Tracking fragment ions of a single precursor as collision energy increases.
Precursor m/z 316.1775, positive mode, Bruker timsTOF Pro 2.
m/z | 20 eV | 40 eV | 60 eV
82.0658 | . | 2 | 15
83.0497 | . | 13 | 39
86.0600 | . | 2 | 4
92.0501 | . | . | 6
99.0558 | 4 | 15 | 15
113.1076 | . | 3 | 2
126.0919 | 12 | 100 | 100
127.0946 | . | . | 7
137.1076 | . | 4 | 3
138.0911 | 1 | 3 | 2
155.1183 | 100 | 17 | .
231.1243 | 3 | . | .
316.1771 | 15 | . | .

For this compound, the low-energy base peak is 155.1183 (C8H15N2O+) and the high-energy base peak is 126.0919 (C7H12NO+).
ADDUCT	[M+H]+
FRAGMENTS	155.1183 C8H15N2O+, 126.0919 C7H12NO+, 99.0558 C4H7N2O+, 83.0497 C5H7O+, 82.0658 C5H8N+
FORMULA	C16H21N5O2
SMILES	Cc1ccnc(-c2noc(CN3CCNC(=O)CC3(C)C)n2)c1
